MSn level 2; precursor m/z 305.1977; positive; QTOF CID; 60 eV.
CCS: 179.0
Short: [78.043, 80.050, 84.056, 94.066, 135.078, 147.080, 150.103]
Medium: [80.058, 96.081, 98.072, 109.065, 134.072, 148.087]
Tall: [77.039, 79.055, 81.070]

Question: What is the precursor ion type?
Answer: [M+H]+
Question: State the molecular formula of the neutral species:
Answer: C16H24N4O2
Question: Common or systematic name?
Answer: 1-{3-hydroxy-3-[(4-methyl-4H-1,2,4-triazol-3-yl)methyl]piperidin-1-yl}-4,4-dimethylpent-2-yn-1-one
Question: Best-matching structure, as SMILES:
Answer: Cn1cnnc1CC1(O)CCCN(C(=O)C#CC(C)(C)C)C1
